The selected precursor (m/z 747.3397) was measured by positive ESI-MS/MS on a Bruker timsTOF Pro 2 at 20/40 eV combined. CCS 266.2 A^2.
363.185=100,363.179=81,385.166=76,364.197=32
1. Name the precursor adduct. [2M+Na]+
2. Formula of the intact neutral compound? C21H22N4O2
